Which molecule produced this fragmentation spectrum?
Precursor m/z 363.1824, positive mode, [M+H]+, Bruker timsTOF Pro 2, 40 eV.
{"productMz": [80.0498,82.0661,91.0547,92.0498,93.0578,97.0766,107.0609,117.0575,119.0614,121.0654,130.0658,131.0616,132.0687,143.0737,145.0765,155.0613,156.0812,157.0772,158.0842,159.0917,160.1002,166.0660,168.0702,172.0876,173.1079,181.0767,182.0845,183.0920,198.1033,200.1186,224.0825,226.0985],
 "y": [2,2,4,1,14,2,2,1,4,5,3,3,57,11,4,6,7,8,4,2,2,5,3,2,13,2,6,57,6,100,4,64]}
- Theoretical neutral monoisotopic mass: 362.1743
- Assign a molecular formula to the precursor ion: C21H23N4O2+
- Fragment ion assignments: 226.0985 C13H12N3O+; 200.1186 C12H14N3+; 183.0920 C12H11N2+; 132.0687 C8H8N2+; 93.0578 C6H7N+
- Ion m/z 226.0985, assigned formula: C13H12N3O+
- Which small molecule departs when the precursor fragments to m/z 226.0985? C8H11NO
- Which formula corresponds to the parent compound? C21H22N4O2
- Unsaturation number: 13
- functional_groups: methoxy; urea; benzene ring; pyrazole
- Output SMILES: COc1ccccc1CNC(=O)Nc1c2c(nn1-c1ccccc1)CCC2
